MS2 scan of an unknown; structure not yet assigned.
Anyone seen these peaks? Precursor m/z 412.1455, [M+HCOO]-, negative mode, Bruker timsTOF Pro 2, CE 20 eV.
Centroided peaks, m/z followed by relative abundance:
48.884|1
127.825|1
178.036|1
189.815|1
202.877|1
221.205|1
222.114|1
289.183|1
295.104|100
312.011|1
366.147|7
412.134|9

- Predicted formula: C19H21N5OS
- SMILES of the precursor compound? CCNC(=O)N1CCN(c2ncnc3sc(-c4ccccc4)cc23)CC1
